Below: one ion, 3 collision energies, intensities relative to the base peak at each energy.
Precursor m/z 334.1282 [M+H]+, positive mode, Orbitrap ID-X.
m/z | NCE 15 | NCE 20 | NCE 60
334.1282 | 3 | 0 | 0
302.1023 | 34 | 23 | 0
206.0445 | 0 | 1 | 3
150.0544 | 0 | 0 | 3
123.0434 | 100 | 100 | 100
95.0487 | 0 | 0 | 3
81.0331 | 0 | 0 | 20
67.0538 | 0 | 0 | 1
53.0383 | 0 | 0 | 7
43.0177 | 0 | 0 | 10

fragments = 302.1023 C16H16NO5+; 123.0434 C7H7O2+; 81.0331 C5H5O+; 43.0177 C2H3O+
formula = C17H19NO6
smiles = COC(=O)c1cc(OC)c(OC)cc1NC(=O)c1cc(C)oc1C
